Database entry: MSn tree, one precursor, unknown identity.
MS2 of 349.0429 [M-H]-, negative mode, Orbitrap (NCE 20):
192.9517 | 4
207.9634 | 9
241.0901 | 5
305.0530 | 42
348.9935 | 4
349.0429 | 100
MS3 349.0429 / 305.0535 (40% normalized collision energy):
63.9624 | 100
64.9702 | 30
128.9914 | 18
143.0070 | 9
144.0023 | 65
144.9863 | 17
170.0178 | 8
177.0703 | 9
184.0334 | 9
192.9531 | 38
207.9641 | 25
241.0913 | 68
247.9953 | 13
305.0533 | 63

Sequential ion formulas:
C13H15ClFN2O4S-, minus CO2 gives C12H15ClFN2O2S-
State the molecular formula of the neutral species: C13H16ClFN2O4S. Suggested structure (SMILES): O=C(O)CN1CCC(NS(=O)(=O)c2cc(F)cc(Cl)c2)CC1.
